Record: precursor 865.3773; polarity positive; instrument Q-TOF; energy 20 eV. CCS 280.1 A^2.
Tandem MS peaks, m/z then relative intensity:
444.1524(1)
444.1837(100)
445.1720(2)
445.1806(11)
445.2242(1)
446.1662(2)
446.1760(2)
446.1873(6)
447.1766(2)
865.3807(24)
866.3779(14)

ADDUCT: [2M+Na]+
FORMULA: C23H27N5OS
PRECURSOR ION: C46H54N10NaO2S2+
FRAGMENTS: 444.1837 C23H27N5NaOS+
